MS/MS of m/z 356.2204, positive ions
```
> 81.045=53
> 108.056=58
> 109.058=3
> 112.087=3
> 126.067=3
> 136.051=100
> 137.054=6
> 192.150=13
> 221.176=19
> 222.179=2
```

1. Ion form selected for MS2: [M+H]+
2. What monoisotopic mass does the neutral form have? 355.2121
3. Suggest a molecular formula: C18H25N7O
4. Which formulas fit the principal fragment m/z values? 136.051 C6H6N3O+, 108.056 C5H6N3+, 81.045 C4H5N2+
5. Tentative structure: CNc1cnc(C(=O)N2CC(c3nc(C(C)C)n[nH]3)C(C3CC3)C2)cn1
6. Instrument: Bruker timsTOF Pro 2
7. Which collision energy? 40 eV
8. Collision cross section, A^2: 190.9
